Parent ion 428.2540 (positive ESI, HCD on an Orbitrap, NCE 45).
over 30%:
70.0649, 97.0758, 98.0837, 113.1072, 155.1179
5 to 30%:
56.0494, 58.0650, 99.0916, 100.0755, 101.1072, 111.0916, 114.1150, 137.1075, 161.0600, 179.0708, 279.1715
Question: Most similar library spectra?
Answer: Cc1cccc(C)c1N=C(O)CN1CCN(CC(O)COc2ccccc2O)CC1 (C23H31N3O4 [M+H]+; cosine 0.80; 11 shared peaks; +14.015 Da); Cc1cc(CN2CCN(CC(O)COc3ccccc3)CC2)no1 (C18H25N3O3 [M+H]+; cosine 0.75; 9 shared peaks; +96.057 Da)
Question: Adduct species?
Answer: [M+H]+
Question: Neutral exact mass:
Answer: 427.2471
Question: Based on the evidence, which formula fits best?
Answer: C24H33N3O4
Question: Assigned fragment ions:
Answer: 155.1179 C8H15N2O+, 114.1150 C6H14N2+, 113.1072 C6H13N2+, 111.0916 C6H11N2+, 101.1072 C5H13N2+, 98.0837 C5H10N2+, 97.0758 C5H9N2+, 70.0649 C4H8N+
Question: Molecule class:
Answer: Anisoles
Question: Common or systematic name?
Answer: ranolazine
Question: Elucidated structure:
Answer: COc1ccccc1OCC(O)CN1CCN(CC(=O)Nc2c(C)cccc2C)CC1
